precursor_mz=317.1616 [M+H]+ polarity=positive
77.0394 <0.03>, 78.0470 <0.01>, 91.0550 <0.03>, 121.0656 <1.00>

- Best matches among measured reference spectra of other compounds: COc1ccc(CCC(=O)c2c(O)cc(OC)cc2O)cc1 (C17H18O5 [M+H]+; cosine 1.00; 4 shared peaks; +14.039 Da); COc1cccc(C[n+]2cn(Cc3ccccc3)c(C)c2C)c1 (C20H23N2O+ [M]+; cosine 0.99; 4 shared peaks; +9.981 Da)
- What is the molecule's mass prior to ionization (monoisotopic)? 316.1535
- From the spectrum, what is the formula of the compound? C16H20N4O3
- Identify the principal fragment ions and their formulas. 121.0656 C8H9O+
- Any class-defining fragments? 121.0656 = methoxybenzyl, 91.0550 = benzyl/tropylium, 77.0394 = phenyl
- Translate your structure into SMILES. COc1ccc(CN2CCCN(c3nnc(C)o3)CC2=O)cc1
- Can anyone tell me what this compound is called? 1-[(4-methoxyphenyl)methyl]-4-(5-methyl-1,3,4-oxadiazol-2-yl)-1,4-diazepan-2-one
- Which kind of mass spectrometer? Bruker timsTOF Pro 2
- Collision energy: 40 eV
- CCS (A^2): 166.7
